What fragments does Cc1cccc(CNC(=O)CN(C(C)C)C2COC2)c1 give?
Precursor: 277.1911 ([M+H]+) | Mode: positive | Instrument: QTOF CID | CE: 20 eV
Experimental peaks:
peak_mz:144.102; abundance:100 / peak_mz:128.108; abundance:73 / peak_mz:105.070; abundance:65 / peak_mz:277.192; abundance:49 / peak_mz:102.055; abundance:21 / peak_mz:235.145; abundance:18 / peak_mz:233.165; abundance:12 / peak_mz:86.060; abundance:10 / peak_mz:191.119; abundance:8 / peak_mz:217.134; abundance:8
